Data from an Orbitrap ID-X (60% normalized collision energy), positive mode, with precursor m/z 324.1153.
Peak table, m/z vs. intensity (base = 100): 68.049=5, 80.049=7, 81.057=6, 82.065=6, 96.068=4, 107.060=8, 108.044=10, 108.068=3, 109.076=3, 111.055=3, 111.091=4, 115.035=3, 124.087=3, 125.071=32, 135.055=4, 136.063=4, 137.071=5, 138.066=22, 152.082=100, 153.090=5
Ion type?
[M+H]+
Anyone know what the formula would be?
C15H15F2N3O3
Canonical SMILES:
N1(C(=O)COc2cc(F)cc(F)c2)CCc2c(n(C)[nH]c2=O)C1
